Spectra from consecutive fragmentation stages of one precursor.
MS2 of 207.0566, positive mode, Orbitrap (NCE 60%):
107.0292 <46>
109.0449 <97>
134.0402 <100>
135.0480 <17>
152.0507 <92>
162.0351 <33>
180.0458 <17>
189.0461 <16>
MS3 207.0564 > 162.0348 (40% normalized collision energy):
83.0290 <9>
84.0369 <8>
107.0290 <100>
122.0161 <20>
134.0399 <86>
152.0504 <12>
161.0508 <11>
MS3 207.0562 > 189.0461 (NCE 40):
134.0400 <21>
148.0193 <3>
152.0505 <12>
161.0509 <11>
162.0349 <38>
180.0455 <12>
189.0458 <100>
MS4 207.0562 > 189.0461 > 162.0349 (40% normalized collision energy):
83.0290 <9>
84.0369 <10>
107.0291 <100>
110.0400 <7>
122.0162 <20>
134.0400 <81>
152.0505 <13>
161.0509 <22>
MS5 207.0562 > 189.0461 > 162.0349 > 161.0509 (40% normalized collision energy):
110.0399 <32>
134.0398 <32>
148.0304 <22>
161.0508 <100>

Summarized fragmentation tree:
C10H8FN2O2+ -(CH3NO)-> C9H5FNO+
C10H8FN2O2+ -(H2O)-> C10H6FN2O+ -(CHN)-> C9H5FNO+
adduct: [M+H]+
formula: C10H7FN2O2
smiles: O=C(O)c1cc(F)ccc1-n1ccnc1
